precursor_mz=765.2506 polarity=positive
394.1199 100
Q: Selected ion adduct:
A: [2M+Na]+
Q: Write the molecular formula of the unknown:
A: C19H21N3O3S
Q: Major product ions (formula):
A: 394.1199 C19H21N3NaO3S+
Q: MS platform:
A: Bruker timsTOF Pro 2
Q: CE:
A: 20 eV
Q: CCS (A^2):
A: 250.0
